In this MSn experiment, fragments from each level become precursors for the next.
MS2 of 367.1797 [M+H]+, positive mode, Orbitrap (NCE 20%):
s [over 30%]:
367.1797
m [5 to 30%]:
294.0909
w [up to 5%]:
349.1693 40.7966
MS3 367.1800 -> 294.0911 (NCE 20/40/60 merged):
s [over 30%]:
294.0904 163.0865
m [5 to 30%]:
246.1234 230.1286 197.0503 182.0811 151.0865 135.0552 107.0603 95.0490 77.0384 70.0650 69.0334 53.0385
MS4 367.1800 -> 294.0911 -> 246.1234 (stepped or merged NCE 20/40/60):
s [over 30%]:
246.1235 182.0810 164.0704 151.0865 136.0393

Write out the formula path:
C17H27N4O3S+ -(C4H11N)-> C13H16N3O3S+ -(OS)-> C13H16N3O2+
1. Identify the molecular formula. C17H26N4O3S
2. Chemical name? 4-(3-CYCLOPROPYL-1,2,4-OXADIAZOL-5-YL)-1-ETHYL-2,5-DIMETHYL-N-(2-METHYLPROPYL)-1H-PYRROLE-3-SULFONAMIDE
3. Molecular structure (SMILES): c1(C)c(-c2nc(C3CC3)no2)c(S(=O)(=O)NCC(C)C)c(C)n1CC
